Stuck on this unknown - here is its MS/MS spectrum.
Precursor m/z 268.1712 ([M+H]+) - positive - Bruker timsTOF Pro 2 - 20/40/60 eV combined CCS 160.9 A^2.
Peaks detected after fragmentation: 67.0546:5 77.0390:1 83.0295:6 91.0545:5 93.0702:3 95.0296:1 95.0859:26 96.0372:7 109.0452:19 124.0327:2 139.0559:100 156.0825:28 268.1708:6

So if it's [M+H]+, the molecule itself is 268.1712 - 1.0073 = 267.1639 Da.
My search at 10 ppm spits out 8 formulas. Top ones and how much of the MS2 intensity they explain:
C15H22FNO2 +1.7 ppm, 100%
C10H23ClFN5 +4.9 ppm, 50%
C18H21NO +6.0 ppm, 84%
m/z 109.0452 fits C15H22FNO2 (as C7H6F+) and rules out C18H21NO.
The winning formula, C15H22FNO2, shows a +1.7 ppm deviation and RDBE 5.
Subformula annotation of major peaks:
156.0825 C8H11FNO+, loss of C7H12O
139.0559 C8H8FO+, loss of C7H15NO
109.0452 C7H6F+, loss of C8H17NO2; fluorobenzyl
96.0372 C6H5F+, loss of C9H18NO2
95.0859 C7H11+, loss of C8H12FNO2
Structural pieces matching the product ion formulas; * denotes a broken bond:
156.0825 *NCc1cc(OC)ccc1F
139.0559 *Cc1cc(OC)ccc1F
109.0452 *Cc1cc(*)ccc1F
96.0372 *c1ccc(F)c(*)c1
Structure: COc1ccc(F)c(CNC2(CCO)CCCC2)c1 (C15H22FNO2).
